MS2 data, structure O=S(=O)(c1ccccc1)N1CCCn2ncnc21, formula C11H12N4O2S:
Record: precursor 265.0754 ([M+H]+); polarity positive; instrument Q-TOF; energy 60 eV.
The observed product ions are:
• 123.067	100 = C5H7N4+
• 96.056	12 = C4H6N3+
• 109.052	5 = C4H5N4+
• 82.041	5 = C3H4N3+
• 70.041	4 = C2H4N3+
• 84.057	3 = C3H6N3+
• 97.064	3
• 95.036	3 = C3H3N4+
CCS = 151.4
